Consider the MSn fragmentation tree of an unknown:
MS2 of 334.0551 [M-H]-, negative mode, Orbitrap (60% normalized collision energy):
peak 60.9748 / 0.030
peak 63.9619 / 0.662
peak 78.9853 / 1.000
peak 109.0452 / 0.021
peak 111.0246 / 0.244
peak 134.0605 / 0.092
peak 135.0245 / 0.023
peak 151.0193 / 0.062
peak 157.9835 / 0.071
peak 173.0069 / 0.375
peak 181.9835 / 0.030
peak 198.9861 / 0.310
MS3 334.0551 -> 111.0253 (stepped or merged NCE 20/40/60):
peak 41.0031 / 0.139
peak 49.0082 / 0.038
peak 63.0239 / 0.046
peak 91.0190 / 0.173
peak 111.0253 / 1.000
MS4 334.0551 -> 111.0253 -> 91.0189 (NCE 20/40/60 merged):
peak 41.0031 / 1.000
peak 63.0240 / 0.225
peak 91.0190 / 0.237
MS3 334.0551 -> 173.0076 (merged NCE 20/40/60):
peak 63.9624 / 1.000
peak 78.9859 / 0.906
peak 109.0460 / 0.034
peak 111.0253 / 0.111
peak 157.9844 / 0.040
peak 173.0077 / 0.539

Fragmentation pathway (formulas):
C16H13FNO4S- -(C9H7NO2)-> C7H6FO2S-
Provide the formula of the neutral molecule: C16H14FNO4S. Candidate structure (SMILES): O=S(=O)(CC(=O)Nc1cccc(C(C)=O)c1)c1ccc(F)cc1.
